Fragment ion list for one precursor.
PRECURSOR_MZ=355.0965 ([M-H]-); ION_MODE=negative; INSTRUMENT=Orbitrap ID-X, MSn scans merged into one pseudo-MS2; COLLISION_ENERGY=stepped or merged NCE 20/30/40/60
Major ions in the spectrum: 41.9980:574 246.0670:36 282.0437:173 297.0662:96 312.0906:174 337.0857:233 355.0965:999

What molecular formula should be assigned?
C18H17ClN4O2
Give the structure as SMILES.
COc1cc2c(NC(C)c3ccccn3)c(C(N)=O)cnc2cc1Cl
